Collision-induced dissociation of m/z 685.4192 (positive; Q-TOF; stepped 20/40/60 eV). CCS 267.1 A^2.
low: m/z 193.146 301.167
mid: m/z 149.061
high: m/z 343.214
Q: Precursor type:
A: [2M+H]+
Q: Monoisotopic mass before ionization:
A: 342.2056
Q: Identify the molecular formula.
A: C19H26N4O2
Q: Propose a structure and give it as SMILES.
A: C1CN(C(=O)c2ccc(C)c(OC)c2)CCC1c1nncn1C(C)C
Q: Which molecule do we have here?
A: 1-(3-methoxy-4-methylbenzoyl)-4-[4-(propan-2-yl)-4H-1,2,4-triazol-3-yl]piperidine
